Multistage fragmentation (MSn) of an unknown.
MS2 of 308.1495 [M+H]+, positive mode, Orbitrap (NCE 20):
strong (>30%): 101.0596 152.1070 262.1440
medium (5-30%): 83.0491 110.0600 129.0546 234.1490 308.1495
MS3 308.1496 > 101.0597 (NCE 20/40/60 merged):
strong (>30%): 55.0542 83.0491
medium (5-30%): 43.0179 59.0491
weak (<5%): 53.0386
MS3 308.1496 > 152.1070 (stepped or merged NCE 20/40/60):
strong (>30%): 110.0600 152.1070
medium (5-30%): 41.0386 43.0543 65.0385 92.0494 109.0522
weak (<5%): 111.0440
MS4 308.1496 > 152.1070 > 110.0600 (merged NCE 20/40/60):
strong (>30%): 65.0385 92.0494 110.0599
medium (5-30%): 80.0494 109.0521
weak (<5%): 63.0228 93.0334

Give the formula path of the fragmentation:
C16H22NO5+ -(C11H13NO3)-> C5H9O2+
C16H22NO5+ -(C7H8O4)-> C9H14NO+ -(C3H6)-> C6H8NO+
formula: C16H21NO5
smiles: CCCOc1ccccc1NC(=O)C1CC(C)C(C(=O)O)O1
